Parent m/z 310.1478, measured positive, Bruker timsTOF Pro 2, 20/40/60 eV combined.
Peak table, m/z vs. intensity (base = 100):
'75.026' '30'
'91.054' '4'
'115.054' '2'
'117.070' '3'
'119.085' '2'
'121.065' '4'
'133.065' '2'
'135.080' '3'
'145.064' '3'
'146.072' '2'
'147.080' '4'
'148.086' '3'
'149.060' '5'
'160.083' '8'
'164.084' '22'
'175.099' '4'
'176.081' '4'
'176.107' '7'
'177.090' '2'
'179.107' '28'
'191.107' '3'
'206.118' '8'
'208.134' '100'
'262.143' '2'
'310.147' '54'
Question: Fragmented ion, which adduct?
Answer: [M+H]+
Question: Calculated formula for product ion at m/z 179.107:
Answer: C11H15O2+
Question: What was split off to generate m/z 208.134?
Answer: C4H6OS
Question: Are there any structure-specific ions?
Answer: 121.065 = methoxybenzyl, 91.054 = benzyl/tropylium
Question: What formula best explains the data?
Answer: C16H23NO3S
Question: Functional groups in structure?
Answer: amide, methoxy, thioether, benzene ring
Question: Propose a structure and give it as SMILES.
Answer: COc1cc2c(cc1OC)CCN(C(=O)C(C)SC)CC2
